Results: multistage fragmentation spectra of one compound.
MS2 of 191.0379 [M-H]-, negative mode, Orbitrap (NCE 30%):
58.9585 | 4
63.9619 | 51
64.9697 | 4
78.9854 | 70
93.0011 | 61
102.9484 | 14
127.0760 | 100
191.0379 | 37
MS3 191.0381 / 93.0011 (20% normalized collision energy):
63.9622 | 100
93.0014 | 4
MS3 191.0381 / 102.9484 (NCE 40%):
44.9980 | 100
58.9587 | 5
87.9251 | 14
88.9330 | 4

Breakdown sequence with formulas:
C7H11O4S-, minus C5H6O2 gives C2H5O2S-
Formula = C7H12O4S
Smiles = CC1CC(C(=O)O)CCS1(=O)=O
